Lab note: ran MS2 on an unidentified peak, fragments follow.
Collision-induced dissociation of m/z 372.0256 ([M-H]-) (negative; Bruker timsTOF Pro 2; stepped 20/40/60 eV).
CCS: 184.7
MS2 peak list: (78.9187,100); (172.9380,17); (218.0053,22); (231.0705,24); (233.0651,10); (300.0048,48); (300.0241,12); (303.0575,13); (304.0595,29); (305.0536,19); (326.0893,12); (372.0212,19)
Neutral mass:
373.0325
Which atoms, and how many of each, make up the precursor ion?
C15H16BrFNO4-
Assign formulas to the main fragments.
172.9380 C6H3BrF-, 78.9187 Br-
m/z 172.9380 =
C6H3BrF-
Identify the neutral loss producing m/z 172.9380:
C9H13NO4
Signature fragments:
78.9187 = bromide
Assigned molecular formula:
C15H17BrFNO4
Double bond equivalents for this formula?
7
What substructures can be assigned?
carboxylic acid; amide; benzene ring; aryl fluoride; aryl bromide
Output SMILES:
O=C(O)CCN(CC1CCCO1)C(=O)c1cc(F)ccc1Br
What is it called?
3-[1-(2-bromo-5-fluorophenyl)-N-[(oxolan-2-yl)methyl]formamido]propanoic acid
